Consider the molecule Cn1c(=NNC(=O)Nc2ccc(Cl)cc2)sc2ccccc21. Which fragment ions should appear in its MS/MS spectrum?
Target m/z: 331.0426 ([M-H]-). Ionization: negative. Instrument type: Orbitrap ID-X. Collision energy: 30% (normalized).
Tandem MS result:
(126.0108, 999); (163.0200, 260); (151.0059, 84); (138.0375, 56); (178.0434, 50)
